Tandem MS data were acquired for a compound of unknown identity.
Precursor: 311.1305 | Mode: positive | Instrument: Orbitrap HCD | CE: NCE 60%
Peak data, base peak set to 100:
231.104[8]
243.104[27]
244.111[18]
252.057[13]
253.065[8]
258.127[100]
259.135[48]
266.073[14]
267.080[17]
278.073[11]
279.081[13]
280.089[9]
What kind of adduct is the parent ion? [M+H]+
What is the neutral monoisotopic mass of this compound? 310.1237
Interpreted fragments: 259.135 C19H17N+, 258.127 C19H16N+, 243.104 C18H13N+
How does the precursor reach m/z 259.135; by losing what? ClH3N
What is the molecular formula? C19H19ClN2
How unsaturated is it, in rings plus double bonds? 11
Translate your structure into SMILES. Clc1ccc2c(c1)CCc1cccnc1C2=C1CCNCC1
Known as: Desloratadine
